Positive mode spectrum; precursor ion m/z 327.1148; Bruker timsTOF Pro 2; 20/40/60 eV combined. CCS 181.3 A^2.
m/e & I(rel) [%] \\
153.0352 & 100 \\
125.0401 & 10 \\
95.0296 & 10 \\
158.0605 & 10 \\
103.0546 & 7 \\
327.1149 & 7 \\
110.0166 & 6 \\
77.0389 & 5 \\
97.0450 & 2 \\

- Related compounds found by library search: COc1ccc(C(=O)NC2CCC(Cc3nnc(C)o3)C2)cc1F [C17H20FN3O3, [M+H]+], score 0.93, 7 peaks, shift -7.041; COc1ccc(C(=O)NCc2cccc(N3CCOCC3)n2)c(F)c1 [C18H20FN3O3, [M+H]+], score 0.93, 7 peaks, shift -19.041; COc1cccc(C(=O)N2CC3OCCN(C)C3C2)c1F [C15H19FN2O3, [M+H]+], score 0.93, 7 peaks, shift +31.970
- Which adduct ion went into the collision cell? [M+H]+
- Mass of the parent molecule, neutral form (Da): 326.1067
- Formula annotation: C18H15FN2O3
- What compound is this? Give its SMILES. COc1ccc(C(=O)NCc2ncc(-c3ccccc3)o2)cc1F
